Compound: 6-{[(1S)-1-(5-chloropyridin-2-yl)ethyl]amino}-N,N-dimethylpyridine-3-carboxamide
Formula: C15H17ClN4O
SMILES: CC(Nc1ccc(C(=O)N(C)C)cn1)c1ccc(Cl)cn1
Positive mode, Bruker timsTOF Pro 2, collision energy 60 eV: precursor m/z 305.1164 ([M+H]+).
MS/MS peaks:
strong (>30%): 104.0499 [C7H6N+] 111.9953 [C5H3ClN+] 121.0401 [C6H5N2O+] 140.0267 [C7H7ClN+]
medium (5-30%): 66.0348 72.0452 [C3H6NO+] 76.0190 [C5H2N+] 77.0394 78.0358 [C5H4N+] 93.0451 [C5H5N2+] 105.0572 [C7H7N+] 106.0292 [C6H4NO+] 114.0111 [C5H5ClN+] 123.0556 [C6H7N2O+]
weak (<5%): 75.0113 [C5HN+] 84.9849
